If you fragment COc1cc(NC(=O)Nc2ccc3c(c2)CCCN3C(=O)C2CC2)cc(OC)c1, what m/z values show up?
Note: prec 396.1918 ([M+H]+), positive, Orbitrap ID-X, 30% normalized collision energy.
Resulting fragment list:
(217.134,1.000) [C13H17N2O+] (154.086,0.314) [C8H12NO2+] (243.113,0.060) [C14H15N2O2+] (161.107,0.036) [C10H13N2+] (149.107,0.029) [C9H13N2+] (189.102,0.026) [C11H13N2O+] (180.066,0.023) [C9H10NO3+].
